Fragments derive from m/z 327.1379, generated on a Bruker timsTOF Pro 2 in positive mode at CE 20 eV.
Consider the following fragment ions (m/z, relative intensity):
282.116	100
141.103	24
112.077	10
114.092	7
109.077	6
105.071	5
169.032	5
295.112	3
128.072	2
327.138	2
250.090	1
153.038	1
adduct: [M+H]+
formula: C15H22N2O4S
smiles: CCc1ccccc1S(=O)(=O)N1CCCC1(COC)C(N)=O
name: 1-(2-ethylbenzenesulfonyl)-2-(methoxymethyl)pyrrolidine-2-carboxamide
